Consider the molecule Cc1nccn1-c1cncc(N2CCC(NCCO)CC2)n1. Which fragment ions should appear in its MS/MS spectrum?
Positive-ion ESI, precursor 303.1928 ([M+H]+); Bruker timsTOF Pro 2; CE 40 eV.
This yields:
83.0617 / 5 = C4H7N2+
84.0817 / 10 = C5H10N+
100.0764 / 5 = C5H10NO+
108.0562 / 4 = C5H6N3+
120.0580 / 5 = C6H6N3+
122.0723 / 4 = C6H8N3+
134.0720 / 5 = C7H8N3+
147.0676 / 9 = C7H7N4+
150.1034 / 3 = C8H12N3+
159.0673 / 4 = C8H7N4+
161.0857 / 5
162.1037 / 6 = C9H12N3+
166.0984 / 11
173.0830 / 8 = C9H9N4+
188.0937 / 100 = C9H10N5+
193.1090 / 4 = C9H13N4O+
201.1144 / 12 = C11H13N4+
214.1100 / 23 = C11H12N5+
242.1407 / 64 = C13H16N5+
303.1938 / 31 = C15H23N6O+
CCS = 180.9
